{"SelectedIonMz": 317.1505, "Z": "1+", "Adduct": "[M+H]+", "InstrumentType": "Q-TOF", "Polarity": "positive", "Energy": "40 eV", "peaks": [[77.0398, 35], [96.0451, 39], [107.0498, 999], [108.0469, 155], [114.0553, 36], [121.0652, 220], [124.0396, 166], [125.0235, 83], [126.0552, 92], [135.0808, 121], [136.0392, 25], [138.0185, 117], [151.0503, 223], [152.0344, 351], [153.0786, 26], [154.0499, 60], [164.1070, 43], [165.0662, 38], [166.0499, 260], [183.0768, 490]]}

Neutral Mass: 316.1423
Precursor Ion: C17H21N2O4+
Fragments: 183.0768 C8H11N2O3+, 166.0499 C8H8NO3+, 152.0344 C7H6NO3+, 151.0503 C7H7N2O2+, 135.0808 C9H11O+, 124.0396 C6H6NO2+, 121.0652 C8H9O+, 107.0498 C7H7O+
Diagnostic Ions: 107.0498 = hydroxybenzyl
Formula: C17H20N2O4
Rdbe: 9
Groups: amide, phenol, methoxy, benzene ring, pyridine
Smiles: COc1cc(=O)[nH]cc1C(=O)N(C)C(C)Cc1ccc(O)cc1
